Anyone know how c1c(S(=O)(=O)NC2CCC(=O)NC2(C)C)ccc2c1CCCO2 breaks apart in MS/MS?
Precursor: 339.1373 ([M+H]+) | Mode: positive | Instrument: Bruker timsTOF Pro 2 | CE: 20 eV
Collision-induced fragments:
major: m/z 126.092 [C7H12NO+] 197.027 [C9H9O3S+] 339.138 [C16H23N2O4S+]
moderate: m/z 322.112 [C16H20NO4S+]
minor: m/z 125.108 [C7H13N2+] 133.065 [C9H9O+] 142.111 [C7H14N2O+] 149.060
Collision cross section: 181.4
